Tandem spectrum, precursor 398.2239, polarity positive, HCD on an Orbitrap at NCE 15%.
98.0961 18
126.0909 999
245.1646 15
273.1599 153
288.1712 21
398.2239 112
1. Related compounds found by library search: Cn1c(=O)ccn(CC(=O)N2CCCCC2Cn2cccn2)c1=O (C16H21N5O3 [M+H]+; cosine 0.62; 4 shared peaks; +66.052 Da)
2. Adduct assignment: [M+H]+
3. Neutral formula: C23H28FN3O2
4. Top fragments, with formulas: 273.1599 C16H21N2O2+; 126.0909 C7H12NO+
5. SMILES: Cc1ccc(CNC(=O)C2(C)CCN(C(=O)Nc3ccc(C)c(F)c3)CC2)cc1
6. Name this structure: N1-(3-FLUORO-4-METHYLPHENYL)-4-METHYL-N4-[(4-METHYLPHENYL)METHYL]PIPERIDINE-1,4-DICARBOXAMIDE
